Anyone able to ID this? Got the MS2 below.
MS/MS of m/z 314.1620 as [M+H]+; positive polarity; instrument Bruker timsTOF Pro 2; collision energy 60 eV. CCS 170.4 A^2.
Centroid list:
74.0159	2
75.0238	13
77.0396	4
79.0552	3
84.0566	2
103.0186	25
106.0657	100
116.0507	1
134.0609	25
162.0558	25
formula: C16H19N5O2
smiles: CNC(=O)c1cccc(C(=O)N2CCCC2c2nncn2C)c1
